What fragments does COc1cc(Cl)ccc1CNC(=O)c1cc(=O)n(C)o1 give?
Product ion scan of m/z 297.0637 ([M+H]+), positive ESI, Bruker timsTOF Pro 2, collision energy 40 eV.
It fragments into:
89.0394	9	C7H5+
91.0548	3	C7H7+
99.0004	4	C5H4Cl+
125.0156	100	C7H6Cl+
127.0314	3	C7H8Cl+
153.0214	3
155.0262	32	C8H8ClO+
Collision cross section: 176.4
